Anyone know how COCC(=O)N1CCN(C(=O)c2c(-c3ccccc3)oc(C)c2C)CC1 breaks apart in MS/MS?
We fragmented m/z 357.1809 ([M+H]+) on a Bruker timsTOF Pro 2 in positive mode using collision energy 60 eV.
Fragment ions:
> 77.0392  30
> 105.0340  100
> 127.0545  3
> 128.0624  16
> 143.0860  19
> 171.0811  11
> 199.0758  28
CCS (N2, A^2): 186.7
